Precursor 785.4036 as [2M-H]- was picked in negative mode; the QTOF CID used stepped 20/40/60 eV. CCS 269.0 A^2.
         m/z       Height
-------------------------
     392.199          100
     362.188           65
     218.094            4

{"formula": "C23H27N3O3", "rdbe": "12", "smiles": "O=C(CCCc1ccc2[nH]c(=O)[nH]c2c1)N1CCCC(CO)(c2ccccc2)C1", "name": "5-{4-[3-(hydroxymethyl)-3-phenylpiperidin-1-yl]-4-oxobutyl}-2,3-dihydro-1H-1,3-benzodiazol-2-one"}
